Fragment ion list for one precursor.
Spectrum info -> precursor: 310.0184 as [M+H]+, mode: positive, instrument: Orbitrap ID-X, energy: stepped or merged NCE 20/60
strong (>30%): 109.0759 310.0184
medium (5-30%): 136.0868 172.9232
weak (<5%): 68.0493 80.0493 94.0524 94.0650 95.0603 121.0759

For [M+H]+ the neutral molecule weighs 310.0184 - 1.0073 = 309.0111.
Elemental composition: C12H12BrN3O2, -0.5 ppm, RDBE 8.
Reading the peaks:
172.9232 C5H2BrO2+, loss of C7H11N3
136.0868 C7H10N3+, loss of C5H3BrO2
121.0759 C7H9N2+, loss of C5H4BrNO2
109.0759 C6H9N2+, loss of C6H4BrNO2
Explained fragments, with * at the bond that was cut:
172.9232 *C(=O)c1ccc(Br)o1
136.0868 *N1CCc2ncn(C)c2C1
121.0759 *CCc1ncn(C)c1C*
Identity: 5-(5-BROMOFURAN-2-CARBONYL)-3-METHYL-3H,4H,5H,6H,7H-IMIDAZO[4,5-C]PYRIDINE, C12H12BrN3O2, structure Cn1cnc2c1CN(C(=O)c1ccc(Br)o1)CC2.
